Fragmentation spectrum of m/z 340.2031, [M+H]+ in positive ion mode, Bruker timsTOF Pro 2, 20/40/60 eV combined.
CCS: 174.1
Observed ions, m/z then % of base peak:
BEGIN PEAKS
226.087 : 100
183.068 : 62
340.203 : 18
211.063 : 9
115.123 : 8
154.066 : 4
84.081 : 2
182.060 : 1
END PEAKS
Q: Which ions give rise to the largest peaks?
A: 226.087 C14H12NO2+, 211.063 C13H9NO2+, 183.068 C12H9NO+
Q: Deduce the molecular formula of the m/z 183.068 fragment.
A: C12H9NO+
Q: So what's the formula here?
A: C20H25N3O2
Q: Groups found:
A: amide; methoxy; secondary amine; aniline nitrogen; benzene ring; pyrrolidine
Q: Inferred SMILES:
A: CNCC1CCN(C(=O)c2ccccc2Nc2cccc(OC)c2)C1
